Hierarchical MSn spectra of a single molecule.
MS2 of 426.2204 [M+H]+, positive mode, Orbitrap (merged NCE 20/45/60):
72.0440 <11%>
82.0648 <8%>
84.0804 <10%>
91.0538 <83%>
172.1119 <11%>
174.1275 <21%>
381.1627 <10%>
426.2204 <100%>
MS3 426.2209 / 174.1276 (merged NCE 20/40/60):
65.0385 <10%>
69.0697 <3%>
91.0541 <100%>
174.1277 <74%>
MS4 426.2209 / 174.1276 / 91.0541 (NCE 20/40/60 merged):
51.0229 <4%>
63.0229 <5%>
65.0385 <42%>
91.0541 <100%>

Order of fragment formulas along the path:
C24H32N3O2S+, minus C12H16N2O2S gives C12H16N+, minus C5H9N gives C7H7+
formula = C24H31N3O2S
name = N5-(1-BENZYLPIPERIDIN-4-YL)-N2,N2-DIMETHYL-4,5,6,7-TETRAHYDRO-1-BENZOTHIOPHENE-2,5-DICARBOXAMIDE
smiles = C1Cc2sc(C(=O)N(C)C)cc2CC1C(=O)NC1CCN(Cc2ccccc2)CC1
